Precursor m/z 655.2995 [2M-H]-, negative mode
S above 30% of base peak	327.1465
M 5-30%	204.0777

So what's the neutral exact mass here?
328.1535
Determine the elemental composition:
C17H20N4O3
Equivalents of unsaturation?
10
Translate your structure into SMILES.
CCn1c(=O)[nH]c2cc(C(=O)NC(C)c3c(C)noc3C)ccc21
Chemical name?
N-[1-(3,5-dimethyl-1,2-oxazol-4-yl)ethyl]-1-ethyl-2-oxo-2,3-dihydro-1H-1,3-benzodiazole-5-carboxamide
Instrument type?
Bruker timsTOF Pro 2
CE:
stepped 20/40/60 eV
CCS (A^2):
273.2
